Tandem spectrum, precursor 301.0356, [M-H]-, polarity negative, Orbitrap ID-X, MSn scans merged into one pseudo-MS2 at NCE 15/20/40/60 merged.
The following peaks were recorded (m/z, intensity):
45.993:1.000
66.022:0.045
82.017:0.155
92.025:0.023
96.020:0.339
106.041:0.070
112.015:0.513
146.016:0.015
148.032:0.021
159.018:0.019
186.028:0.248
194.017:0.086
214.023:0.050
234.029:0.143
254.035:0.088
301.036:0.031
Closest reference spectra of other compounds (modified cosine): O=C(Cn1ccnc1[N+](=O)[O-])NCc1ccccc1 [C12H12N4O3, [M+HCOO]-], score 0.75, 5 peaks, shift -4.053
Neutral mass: 302.0438
Molecular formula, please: C8H7F5N4O3
Product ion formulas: 254.035 C8H5F5N3O-; 234.029 C8H4F4N3O-; 214.023 C8H3F3N3O-; 112.015 C3H2N3O2-; 106.041 C5H4N3-; 96.020 C3H2N3O-; 82.017 C3H2N2O-; 45.993 NO2-
What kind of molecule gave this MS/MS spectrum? Organic nitro compounds
Predicted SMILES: O=C(Cn1ccnc1[N+](=O)[O-])NCC(F)(F)C(F)(F)F
Compound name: EF-5
